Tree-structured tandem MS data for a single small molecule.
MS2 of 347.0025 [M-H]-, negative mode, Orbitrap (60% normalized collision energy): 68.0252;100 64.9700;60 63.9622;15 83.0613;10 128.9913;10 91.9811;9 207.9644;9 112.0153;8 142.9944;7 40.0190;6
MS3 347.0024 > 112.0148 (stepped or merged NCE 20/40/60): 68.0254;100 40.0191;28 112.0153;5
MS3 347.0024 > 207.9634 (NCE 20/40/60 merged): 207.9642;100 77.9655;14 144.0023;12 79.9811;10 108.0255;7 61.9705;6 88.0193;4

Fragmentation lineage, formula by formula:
C11H9ClFN4O4S- -(C8H7ClFNO2S)-> C3H2N3O2-
1. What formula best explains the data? C11H10ClFN4O4S
2. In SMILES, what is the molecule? O=C(O)c1cn(CCNS(=O)(=O)c2ccc(F)c(Cl)c2)nn1
